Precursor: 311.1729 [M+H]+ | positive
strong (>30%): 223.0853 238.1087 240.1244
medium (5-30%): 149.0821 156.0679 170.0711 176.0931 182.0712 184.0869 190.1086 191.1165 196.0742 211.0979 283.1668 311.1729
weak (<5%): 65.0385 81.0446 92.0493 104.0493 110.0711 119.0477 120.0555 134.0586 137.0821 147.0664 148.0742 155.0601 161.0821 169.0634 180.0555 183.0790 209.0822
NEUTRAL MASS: 310.1654
FORMULA: C15H18N8
GROUPS: tertiary amine, benzene ring, pyrimidine
SMILES: CNc1ncc(-c2nnnn2-c2ccccc2)c(CN(C)C)n1
INSTRUMENT: Orbitrap ID-X, MSn scans merged into one pseudo-MS2
COLLISION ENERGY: NCE 15/20/40/60 merged
